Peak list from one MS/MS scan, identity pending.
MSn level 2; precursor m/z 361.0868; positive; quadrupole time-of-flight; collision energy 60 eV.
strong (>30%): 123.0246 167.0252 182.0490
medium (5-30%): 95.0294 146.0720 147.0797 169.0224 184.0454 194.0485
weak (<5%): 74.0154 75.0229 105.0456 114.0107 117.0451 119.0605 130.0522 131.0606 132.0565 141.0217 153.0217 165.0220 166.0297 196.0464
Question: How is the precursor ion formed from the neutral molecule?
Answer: [M+H]+
Question: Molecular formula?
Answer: C17H14ClFN4O2
Question: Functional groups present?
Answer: amide, benzene ring, imidazole, aryl fluoride, aryl chloride
Question: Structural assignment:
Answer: Cn1c(NC(=O)CNC(=O)c2ccccc2F)nc2cc(Cl)ccc21
Question: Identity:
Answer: N-(5-chloro-1-methyl-1H-1,3-benzodiazol-2-yl)-2-[(2-fluorophenyl)formamido]acetamide
